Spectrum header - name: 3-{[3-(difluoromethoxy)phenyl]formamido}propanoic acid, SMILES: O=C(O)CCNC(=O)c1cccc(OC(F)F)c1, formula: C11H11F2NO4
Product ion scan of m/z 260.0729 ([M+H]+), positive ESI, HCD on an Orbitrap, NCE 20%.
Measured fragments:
72.0443 | 3 C3H6NO+
171.0251 | 100 C8H5F2O2+
200.0516 | 13 C9H8F2NO2+
242.0621 | 29 C11H10F2NO3+
